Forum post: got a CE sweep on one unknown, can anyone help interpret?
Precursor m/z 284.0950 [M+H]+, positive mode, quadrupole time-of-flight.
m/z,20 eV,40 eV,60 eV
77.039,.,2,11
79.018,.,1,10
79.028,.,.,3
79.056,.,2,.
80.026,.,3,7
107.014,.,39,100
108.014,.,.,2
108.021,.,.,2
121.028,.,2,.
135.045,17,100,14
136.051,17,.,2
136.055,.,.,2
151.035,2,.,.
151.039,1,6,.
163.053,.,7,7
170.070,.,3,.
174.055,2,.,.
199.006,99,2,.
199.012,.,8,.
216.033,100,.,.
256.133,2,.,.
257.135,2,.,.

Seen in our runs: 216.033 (C8H10NO4S+) tops the low-energy scan, 107.014 (C6H3O2+) tops the high-energy scan.
1. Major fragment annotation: 216.033 C8H10NO4S+, 199.006 C8H7O4S+, 136.051 C8H8O2+, 135.045 C8H7O2+, 107.014 C6H3O2+, 79.018 C5H3O+, 77.039 C6H5+
2. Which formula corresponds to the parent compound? C13H17NO4S
3. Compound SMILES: C1CCCC1NS(=O)(=O)c1ccc2c(c1)OCCO2
4. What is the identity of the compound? N-cyclopentyl-2,3-dihydro-1,4-benzodioxine-6-sulfonamide
